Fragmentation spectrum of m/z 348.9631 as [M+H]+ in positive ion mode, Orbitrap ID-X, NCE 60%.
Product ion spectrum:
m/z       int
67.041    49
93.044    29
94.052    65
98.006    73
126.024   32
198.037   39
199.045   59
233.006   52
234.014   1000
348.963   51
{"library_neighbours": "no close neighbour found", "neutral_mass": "347.9561", "formula": "C12H10Cl2N2O2S2", "smiles": "Cc1cc(Cl)c(Sc2ccncc2S(N)(=O)=O)c(Cl)c1", "name": "4-[(2,6-dichloro-4-methylphenyl)sulfanyl]-3-pyridinesulfonamide"}
